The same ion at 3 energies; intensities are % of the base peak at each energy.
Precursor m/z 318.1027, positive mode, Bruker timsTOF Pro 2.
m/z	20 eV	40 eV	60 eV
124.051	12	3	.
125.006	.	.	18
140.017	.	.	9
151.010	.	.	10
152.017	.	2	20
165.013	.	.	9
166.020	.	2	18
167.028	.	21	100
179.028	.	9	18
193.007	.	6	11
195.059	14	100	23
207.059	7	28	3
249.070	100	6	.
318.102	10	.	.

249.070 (C12H13N2O2S+) is most intense at low collision energy but is overtaken by 167.028 (C7H7N2OS+) at high collision energy.
Q: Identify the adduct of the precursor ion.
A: [M+H]+
Q: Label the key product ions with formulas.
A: 249.070 C12H13N2O2S+; 207.059 C10H11N2OS+; 195.059 C9H11N2OS+; 193.007 C8H5N2O2S+; 179.028 C8H7N2OS+; 167.028 C7H7N2OS+; 152.017 C7H6NOS+; 124.051 C5H6N3O+
Q: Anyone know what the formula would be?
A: C14H15N5O2S
Q: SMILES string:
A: CCOc1ccc2nc(NC(=O)CCn3cncn3)sc2c1
